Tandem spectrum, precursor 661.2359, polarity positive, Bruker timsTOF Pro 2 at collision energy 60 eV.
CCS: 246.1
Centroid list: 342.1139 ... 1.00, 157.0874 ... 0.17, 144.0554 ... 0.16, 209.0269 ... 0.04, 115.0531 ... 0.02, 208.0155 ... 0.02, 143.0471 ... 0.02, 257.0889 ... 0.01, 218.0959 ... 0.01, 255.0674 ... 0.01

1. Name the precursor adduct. [2M+Na]+
2. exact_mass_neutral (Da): 319.1242
3. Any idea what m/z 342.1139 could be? C17H21NNaO3S+
4. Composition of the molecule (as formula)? C17H21NO3S
5. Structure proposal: CCc1cccc(C)c1NS(=O)(=O)c1cc(C)ccc1OC
6. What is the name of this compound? N-(2-ethyl-6-methylphenyl)-2-methoxy-5-methylbenzene-1-sulfonamide
